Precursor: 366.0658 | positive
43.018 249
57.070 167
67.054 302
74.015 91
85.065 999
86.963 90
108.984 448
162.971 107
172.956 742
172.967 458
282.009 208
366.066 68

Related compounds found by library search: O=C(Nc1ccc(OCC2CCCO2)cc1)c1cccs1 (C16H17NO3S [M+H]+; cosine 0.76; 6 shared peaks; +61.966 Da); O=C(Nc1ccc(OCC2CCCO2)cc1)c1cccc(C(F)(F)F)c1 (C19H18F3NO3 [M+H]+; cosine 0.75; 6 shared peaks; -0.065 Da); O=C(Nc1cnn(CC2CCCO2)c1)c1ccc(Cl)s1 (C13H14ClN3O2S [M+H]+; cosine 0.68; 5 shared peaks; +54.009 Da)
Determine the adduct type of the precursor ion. [M+H]+
Deduce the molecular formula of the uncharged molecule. C18H17Cl2NO3
Characteristic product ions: 57.070 = butyl cation
Top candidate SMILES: O=C(Nc1ccccc1OCC1CCCO1)c1cc(Cl)cc(Cl)c1
Instrument: Orbitrap ID-X, MSn scans merged into one pseudo-MS2
Collision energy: NCE 20/30/40/60 merged
